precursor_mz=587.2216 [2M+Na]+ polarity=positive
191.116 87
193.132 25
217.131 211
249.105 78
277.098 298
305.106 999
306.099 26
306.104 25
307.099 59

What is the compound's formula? C12H18N4O2S. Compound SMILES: c1(C(=O)N2CCCC(C(=O)NCCC)C2)cnns1. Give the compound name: N-propyl-1-(1,2,3-thiadiazole-5-carbonyl)piperidine-3-carboxamide. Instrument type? Bruker timsTOF Pro 2. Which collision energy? stepped 20/40/60 eV. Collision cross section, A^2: 234.8.
